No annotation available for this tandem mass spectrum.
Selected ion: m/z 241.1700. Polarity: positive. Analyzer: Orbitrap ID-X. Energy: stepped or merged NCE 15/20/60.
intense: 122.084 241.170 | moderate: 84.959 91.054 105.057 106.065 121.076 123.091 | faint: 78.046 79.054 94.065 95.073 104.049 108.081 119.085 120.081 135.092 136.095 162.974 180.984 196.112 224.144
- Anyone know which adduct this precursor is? [M+H]+
- Which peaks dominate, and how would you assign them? 123.091 C7H11N2+; 122.084 C7H10N2+; 121.076 C7H9N2+; 106.065 C7H8N+; 91.054 C7H7+
- Composition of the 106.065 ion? C7H8N+
- Which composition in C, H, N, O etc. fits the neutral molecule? C16H20N2
- how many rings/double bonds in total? 8
- Can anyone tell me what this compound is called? JSH-23
- Deduced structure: Cc1ccc(NCCCc2ccccc2)c(N)c1
